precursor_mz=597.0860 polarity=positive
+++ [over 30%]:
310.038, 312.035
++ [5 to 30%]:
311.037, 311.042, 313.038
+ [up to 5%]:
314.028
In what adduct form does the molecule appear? [2M+Na]+. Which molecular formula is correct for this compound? C13H15Cl2NO2. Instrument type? Bruker timsTOF Pro 2. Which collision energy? 20/40/60 eV combined. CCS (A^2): 245.3.
